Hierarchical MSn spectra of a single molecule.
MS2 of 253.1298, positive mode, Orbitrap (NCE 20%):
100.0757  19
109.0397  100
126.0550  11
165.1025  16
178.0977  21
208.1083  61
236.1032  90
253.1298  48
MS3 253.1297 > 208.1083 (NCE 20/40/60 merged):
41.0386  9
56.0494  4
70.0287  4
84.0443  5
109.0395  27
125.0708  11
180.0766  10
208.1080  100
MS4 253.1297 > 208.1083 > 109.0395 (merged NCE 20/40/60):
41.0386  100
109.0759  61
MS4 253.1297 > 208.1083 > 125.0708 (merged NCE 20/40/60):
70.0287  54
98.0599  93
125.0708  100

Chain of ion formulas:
C11H17N4O3+ -(CH3NO)-> C10H14N3O2+ -(C5H9NO)-> C5H5N2O+
C11H17N4O3+ -(CH3NO)-> C10H14N3O2+ -(C4H5NO)-> C6H9N2O+
adduct: [M+H]+
formula: C11H16N4O3
smiles: NC(=O)N1CC(C)OC(c2nc(C3CC3)no2)C1
